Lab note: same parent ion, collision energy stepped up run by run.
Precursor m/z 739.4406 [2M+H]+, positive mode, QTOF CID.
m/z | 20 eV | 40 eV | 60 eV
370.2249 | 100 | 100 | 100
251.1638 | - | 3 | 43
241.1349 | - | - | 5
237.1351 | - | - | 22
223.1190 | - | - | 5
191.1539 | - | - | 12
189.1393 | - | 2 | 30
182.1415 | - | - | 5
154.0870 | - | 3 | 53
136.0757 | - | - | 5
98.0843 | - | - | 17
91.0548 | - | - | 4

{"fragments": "370.2249 C20H28N5O2+, 237.1351 C11H17N4O2+, 191.1539 C12H19N2+, 189.1393 C12H17N2+, 98.0843 C5H10N2+", "formula": "C20H27N5O2", "name": "2-benzyl-1-methyl-4-[1-(oxan-4-yl)-1H-1,2,3-triazole-4-carbonyl]piperazine", "smiles": "CN1CCN(C(=O)c2cn(C3CCOCC3)nn2)CC1Cc1ccccc1"}
